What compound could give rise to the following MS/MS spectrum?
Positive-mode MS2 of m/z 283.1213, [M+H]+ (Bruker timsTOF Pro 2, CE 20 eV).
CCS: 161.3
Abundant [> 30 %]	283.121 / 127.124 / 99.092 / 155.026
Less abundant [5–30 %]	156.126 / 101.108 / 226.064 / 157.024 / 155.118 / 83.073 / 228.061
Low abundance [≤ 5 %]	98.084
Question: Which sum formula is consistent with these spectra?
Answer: C14H19ClN2O2
Question: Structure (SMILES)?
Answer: CC1CN(C(=O)C(C)Oc2ccccc2Cl)CCN1
